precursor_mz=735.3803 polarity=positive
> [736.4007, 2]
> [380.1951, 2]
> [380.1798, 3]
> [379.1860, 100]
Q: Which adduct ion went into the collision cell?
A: [2M+Na]+
Q: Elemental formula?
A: C18H24N6O2
Q: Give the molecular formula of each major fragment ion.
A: 379.1860 C18H24N6NaO2+
Q: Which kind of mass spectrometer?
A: Bruker timsTOF Pro 2
Q: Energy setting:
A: 20 eV
Q: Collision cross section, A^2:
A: 268.1
